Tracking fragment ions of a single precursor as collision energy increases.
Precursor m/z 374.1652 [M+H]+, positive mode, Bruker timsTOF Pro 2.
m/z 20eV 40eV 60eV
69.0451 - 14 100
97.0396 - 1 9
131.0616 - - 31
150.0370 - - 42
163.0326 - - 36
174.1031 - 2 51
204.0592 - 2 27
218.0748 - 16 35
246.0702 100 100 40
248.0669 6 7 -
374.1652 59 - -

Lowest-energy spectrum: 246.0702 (C12H12N3OS+) on top. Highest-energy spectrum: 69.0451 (C3H5N2+) on top.
1. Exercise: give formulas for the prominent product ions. 246.0702 C12H12N3OS+, 218.0748 C11H12N3S+, 204.0592 C10H10N3S+, 174.1031 C10H12N3+, 163.0326 C8H7N2S+, 131.0616 C8H7N2+, 69.0451 C3H5N2+
2. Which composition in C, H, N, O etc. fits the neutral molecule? C18H23N5O2S
3. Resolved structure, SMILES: CC(=O)N1CCN(C(=O)CSc2nnc(C)n2-c2ccc(C)cc2)CC1
